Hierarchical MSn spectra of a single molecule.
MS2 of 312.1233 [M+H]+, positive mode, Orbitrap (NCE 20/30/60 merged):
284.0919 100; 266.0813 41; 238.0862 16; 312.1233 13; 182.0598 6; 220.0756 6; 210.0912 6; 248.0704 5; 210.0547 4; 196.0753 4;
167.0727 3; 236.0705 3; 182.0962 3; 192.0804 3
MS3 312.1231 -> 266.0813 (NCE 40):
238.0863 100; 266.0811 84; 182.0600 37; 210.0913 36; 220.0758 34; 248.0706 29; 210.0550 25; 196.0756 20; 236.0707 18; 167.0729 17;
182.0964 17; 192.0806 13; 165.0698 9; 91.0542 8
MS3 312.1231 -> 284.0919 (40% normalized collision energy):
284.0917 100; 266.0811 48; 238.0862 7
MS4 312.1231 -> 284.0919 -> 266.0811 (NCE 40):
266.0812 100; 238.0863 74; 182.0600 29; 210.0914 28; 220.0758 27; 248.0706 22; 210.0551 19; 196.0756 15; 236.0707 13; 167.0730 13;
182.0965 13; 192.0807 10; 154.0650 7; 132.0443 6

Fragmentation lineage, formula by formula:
C18H18NO4+ -(C2H6O)-> C16H12NO3+
C18H18NO4+ -(C2H4)-> C16H14NO4+ -(H2O)-> C16H12NO3+
Determine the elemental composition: C18H17NO4. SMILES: CCOC(=O)c1cc2c(n(-c3ccccc3)c1=O)CCCC2=O.
